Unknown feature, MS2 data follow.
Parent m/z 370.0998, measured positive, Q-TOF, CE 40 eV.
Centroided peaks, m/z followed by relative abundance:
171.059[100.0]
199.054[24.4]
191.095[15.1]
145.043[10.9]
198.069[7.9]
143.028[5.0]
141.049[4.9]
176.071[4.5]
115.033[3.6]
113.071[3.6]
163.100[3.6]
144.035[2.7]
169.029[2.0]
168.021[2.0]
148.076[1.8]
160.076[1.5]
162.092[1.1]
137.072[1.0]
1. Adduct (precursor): [M+H]+
2. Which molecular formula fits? C16H20ClN3O3S
3. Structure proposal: Cn1c(CO)cnc1SC(C)C(=O)Nc1cc(C)c(Cl)cc1OC
